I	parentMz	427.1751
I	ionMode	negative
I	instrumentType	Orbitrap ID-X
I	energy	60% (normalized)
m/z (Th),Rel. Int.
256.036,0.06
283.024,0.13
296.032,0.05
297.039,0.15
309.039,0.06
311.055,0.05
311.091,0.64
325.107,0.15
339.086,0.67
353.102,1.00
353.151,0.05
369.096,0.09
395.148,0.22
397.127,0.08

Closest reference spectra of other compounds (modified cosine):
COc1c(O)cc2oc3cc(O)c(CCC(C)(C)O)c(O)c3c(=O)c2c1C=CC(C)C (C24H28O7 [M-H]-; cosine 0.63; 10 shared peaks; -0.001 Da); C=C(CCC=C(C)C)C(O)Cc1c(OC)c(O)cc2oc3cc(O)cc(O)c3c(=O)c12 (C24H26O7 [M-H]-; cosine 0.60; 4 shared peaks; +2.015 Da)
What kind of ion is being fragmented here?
[M-H]-
Formulas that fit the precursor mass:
C19H29ClN4O5 (-0.6 ppm), C24H28O7 (-2.6 ppm), C13H29F4N4O5P (+2.8 ppm), C15H30F2N6O2S2 (-3.7 ppm), C15H22F2N10O3 (-4.8 ppm); 78 CHNOPSFCl formulas within 5 ppm
Composition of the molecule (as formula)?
C24H28O7
Fragment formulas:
397.127 C22H21O7-, 395.148 C23H23O6-, 353.102 C20H17O6-, 339.086 C19H15O6-, 325.107 C19H17O5-, 311.091 C18H15O5-, 297.039 C16H9O6-, 283.024 C15H7O6-
Molecule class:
Benzopyrans / 1-benzopyrans
Pathway/superclass/class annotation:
Shikimates and Phenylpropanoids / Xanthones / Plant xanthones
Output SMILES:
COc1c(O)cc2oc3cc(O)c(CC=C(C)C)c(O)c3c(=O)c2c1CCC(C)(C)O
Identified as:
Garcinone d
Genus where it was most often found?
Garcinia
